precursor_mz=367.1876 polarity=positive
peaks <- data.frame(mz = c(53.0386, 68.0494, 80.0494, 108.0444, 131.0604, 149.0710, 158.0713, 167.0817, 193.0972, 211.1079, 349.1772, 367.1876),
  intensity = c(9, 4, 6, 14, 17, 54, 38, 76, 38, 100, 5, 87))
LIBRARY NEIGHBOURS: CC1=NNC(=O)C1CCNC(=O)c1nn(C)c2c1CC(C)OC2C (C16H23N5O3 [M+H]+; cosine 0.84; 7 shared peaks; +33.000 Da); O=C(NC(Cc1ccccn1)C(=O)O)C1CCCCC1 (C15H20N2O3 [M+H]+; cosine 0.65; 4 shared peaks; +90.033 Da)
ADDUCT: [M+H]+
NEUTRAL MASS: 366.1804
CANDIDATE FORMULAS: C19H22N6O2 (-0.3 ppm), C16H26ClF3N4 (+1.4 ppm), C13H27ClF4N4O (-1.7 ppm), C16H23FN6O3 (-3.4 ppm), C16H28F2N2O3S (+4.0 ppm); 30 CHNOPSFCl formulas within 5 ppm
FORMULA: C19H22N6O2
SMILES: CC1Cc2c(C(=O)NCc3cccnc3-n3ccnc3)nn(C)c2C(C)O1
INSTRUMENT: Orbitrap ID-X, MSn scans merged into one pseudo-MS2
COLLISION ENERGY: merged NCE 20/40/45/60
